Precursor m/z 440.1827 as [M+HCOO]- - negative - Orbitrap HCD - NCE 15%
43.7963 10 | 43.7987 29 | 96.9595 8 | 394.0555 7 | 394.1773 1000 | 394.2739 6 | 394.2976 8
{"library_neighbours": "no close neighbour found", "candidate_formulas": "C22H25N3O4 (0.0 ppm), C16H26N7O3P (+2.6 ppm), C13H24F3N9S (+4.4 ppm); 43 CHNOPSFCl formulas within 5 ppm", "formula": "C22H25N3O4", "rdbe": "12", "smiles": "N(C(=O)c1cccc(NC(=O)c2cccnc2)c1)C1CC(OCC)C12CCCO2"}
